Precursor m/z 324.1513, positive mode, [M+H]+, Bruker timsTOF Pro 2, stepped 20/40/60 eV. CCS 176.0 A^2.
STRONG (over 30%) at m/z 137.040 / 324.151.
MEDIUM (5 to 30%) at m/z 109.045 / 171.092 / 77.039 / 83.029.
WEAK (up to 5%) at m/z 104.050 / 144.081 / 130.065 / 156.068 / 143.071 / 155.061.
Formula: C19H18FN3O
Name: 2-fluoro-3-methyl-N-[2-(1-phenyl-1H-pyrazol-4-yl)ethyl]benzamide
Smiles: c1ccc(C)c(F)c1C(=O)NCCc1cnn(-c2ccccc2)c1
